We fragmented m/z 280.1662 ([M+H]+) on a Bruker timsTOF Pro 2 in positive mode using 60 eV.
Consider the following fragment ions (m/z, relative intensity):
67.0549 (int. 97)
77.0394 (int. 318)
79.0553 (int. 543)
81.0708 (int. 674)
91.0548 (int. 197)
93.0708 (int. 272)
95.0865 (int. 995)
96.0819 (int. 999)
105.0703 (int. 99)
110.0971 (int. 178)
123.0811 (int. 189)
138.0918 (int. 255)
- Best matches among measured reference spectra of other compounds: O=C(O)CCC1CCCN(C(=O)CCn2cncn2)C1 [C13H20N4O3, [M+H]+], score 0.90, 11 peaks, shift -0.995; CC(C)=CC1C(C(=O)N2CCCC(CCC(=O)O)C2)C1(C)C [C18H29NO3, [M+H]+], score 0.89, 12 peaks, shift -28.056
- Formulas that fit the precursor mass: C14H21N3O3 (+2.3 ppm), C12H26NO4P (-3.7 ppm), C14H21F4N (-7.5 ppm), C11H25N3O3S (-9.8 ppm); 11 CHNOPSFCl formulas within 10 ppm
- Give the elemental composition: C14H21N3O3
- Annotate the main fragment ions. 138.0918 C8H12NO+; 96.0819 C6H10N+; 95.0865 C7H11+; 93.0708 C7H9+; 91.0548 C7H7+; 81.0708 C6H9+; 79.0553 C6H7+; 77.0394 C6H5+
- Any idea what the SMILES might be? O=C(O)CCC1CCCN(C(=O)CCn2ccnc2)C1
